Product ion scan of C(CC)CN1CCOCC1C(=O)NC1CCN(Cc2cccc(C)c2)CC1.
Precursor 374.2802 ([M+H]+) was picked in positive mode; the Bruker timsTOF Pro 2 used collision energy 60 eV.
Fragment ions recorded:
strong (>30%): 86.0605 [C4H8NO+] 100.0761 [C5H10NO+] 105.0704 [C8H9+] 142.1231 [C8H16NO+]
medium (5-30%): 112.1123 [C7H14N+]
weak (<5%): 70.0658 [C4H8N+] 77.0392 [C6H5+] 79.0550 [C6H7+]
